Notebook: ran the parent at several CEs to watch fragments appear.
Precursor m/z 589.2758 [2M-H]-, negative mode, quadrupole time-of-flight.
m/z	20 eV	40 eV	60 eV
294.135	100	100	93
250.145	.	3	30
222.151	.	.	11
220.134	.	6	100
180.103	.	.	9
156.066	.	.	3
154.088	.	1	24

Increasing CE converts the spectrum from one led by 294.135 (C15H20NO5-) to one led by 220.134 (C13H18NO2-).
1. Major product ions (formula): 294.135 C15H20NO5-; 250.145 C14H20NO3-; 222.151 C13H20NO2-; 220.134 C13H18NO2-; 154.088 C8H12NO2-
2. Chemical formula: C15H21NO5
3. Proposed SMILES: O=C(C1OCC2CCCC21)N1CC2COCC2(C(=O)O)C1
